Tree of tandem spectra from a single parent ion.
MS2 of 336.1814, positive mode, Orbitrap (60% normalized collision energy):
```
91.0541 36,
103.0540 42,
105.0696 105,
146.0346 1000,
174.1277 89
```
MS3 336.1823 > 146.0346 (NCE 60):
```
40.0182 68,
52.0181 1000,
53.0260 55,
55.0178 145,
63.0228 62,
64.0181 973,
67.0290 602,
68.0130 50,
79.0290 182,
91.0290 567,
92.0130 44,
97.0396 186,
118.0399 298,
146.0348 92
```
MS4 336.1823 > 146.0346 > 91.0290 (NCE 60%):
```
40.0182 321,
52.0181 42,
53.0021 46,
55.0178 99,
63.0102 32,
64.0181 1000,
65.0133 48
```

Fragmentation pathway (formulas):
C19H22N5O+ -(C12H18N2)-> C7H4N3O+ -(C2HNO)-> C5H3N2+
1. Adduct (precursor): [M+H]+
2. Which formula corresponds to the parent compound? C19H21N5O
3. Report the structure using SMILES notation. C1CCCN1CC(NC(=O)c1cnn2ccncc12)c1ccccc1
